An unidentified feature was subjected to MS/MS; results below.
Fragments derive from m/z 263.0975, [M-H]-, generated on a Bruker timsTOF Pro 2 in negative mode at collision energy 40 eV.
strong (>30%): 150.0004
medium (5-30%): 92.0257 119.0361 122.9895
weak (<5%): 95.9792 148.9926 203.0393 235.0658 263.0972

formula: C12H16N4OS
smiles: [nH]1c(SCC2(COC)CCC2)nc2ncncc12
